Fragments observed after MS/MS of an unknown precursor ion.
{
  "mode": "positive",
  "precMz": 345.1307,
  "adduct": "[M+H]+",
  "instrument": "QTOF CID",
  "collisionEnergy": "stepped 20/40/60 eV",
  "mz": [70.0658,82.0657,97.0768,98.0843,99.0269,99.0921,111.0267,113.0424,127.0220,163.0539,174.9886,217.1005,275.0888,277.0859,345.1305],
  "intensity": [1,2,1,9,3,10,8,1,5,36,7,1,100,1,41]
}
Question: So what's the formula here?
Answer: C15H24N2O3S2
Question: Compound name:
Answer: 1-{4-[(3,5-dimethylthiophen-2-yl)sulfonyl]-1,4-diazepan-1-yl}-2-methylpropan-1-one
Question: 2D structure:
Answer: Cc1cc(C)c(S(=O)(=O)N2CCCN(C(=O)C(C)C)CC2)s1
